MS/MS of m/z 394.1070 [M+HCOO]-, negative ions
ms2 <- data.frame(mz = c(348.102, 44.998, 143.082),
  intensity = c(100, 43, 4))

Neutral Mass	349.1096
Candidate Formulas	C19H16ClN5 (-1.8 ppm), C16H19N3O4S (-2.4 ppm), C8H21ClFN7O3S (-3.2 ppm); 43 CHNOPSFCl formulas within 5 ppm
Formula	C16H19N3O4S
Precursor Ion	C17H20N3O6S-
Fragments	348.102 C16H18N3O4S-; 143.082 C6H11N2O2-
Neutral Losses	CH2O2 (formic acid from the adduct) to 348.102
Rdbe	9
Smiles	Cc1oc(-c2cccs2)nc1CC(=O)N1CCC(O)(C(N)=O)CC1
Instrument	Orbitrap ID-X
Collision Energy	15% (normalized)
